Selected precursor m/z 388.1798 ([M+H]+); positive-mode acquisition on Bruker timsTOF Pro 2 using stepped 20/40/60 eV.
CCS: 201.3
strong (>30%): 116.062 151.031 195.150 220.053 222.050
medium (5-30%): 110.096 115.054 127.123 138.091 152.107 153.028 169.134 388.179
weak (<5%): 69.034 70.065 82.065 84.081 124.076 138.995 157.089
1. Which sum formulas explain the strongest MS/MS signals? 220.053 C12H11ClNO+; 195.150 C11H19N2O+; 138.091 C8H12NO+
2. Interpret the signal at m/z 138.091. C8H12NO+
3. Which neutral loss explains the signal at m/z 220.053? C9H16N2O
4. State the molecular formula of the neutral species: C21H26ClN3O2
5. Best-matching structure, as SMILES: c1(-c2ccc(Cl)cc2)oc(C(C)N2CCC(NC(=O)C3CC3)CC2)nc1C
